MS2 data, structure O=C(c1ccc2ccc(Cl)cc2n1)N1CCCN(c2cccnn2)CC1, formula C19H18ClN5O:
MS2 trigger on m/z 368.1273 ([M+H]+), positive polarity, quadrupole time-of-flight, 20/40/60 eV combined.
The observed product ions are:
108.056 12
122.072 3
126.034 2
127.042 4
134.072 2
136.087 23
162.011 100
180.021 5
189.022 3
190.007 8
219.033 11
233.048 3
247.064 7
368.129 97
Collision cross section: 181.8
